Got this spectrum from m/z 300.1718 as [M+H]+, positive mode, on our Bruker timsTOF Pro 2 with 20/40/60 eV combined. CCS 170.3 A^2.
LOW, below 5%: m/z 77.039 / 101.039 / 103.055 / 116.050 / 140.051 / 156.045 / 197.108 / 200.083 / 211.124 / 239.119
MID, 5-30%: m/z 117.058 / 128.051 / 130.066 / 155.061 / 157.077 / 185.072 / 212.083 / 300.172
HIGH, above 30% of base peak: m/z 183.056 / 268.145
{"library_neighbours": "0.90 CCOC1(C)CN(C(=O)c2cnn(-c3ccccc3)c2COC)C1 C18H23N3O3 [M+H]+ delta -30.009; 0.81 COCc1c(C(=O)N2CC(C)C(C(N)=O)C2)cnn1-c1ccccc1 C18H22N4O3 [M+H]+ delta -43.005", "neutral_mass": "299.1634", "candidate_formulas": "C16H26ClNO2 (-2.3 ppm), C17H21N3O2 (+3.8 ppm), C9H25N5O4S (+6.0 ppm), C12H19F2N7 (-8.3 ppm), C22H21N (-9.6 ppm); 22 CHNOPSFCl formulas within 10 ppm", "formula": "C17H21N3O2", "fragments": "268.145 C16H18N3O+; 212.083 C12H10N3O+; 185.072 C11H9N2O+; 183.056 C11H7N2O+; 157.077 C10H9N2+", "groups": "amide; methoxy; benzene ring; pyrazole", "smiles": "c1(C(=O)N2CCC2CC)cnn(-c2ccccc2)c1COC", "name": "4-(2-ethylazetidine-1-carbonyl)-5-(methoxymethyl)-1-phenyl-1H-pyrazole"}
